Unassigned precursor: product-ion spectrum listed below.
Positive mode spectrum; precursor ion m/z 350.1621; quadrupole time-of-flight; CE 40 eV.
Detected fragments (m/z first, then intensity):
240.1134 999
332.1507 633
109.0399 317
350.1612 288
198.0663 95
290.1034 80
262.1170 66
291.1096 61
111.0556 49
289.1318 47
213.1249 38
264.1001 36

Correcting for [M+H]+, the parent compound comes out at 350.1621 - 1.0073 = 349.1548 Da.
Of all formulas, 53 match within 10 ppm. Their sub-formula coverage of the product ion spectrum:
C16H20FN5O3 -0.6 ppm, 93%
C17H24N3O3P -2.0 ppm, 96%
C10H21FN9O2P +2.4 ppm, 96%
C19H19N5O2 +2.7 ppm, 97%
C11H23N7O4S +4.6 ppm, 93%
The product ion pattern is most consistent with C19H19N5O2 (mass error +2.7 ppm, RDBE 13).
Main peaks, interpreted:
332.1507 C19H18N5O+, loss of water (H2O)
290.1034 C16H12N5O+, loss of C3H8O
240.1134 C14H14N3O+, loss of C5H6N2O
198.0663 C11H8N3O+, loss of C8H12N2O
109.0399 C5H5N2O+, loss of C14H15N3O
Answer: C19H19N5O2, COc1cncc(C(=O)Nc2ccccc2-c2ncc3n2CCCC3)n1
